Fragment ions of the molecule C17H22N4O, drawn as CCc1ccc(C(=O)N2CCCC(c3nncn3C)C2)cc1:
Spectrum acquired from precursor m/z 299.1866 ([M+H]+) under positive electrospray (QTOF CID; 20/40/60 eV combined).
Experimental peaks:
**s [>30%]** 133.0658, 299.1875
**m [5-30%]** 77.0393, 79.0549, 103.0548, 105.0705
**w [<5%]** 150.1030
CCS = 172.9
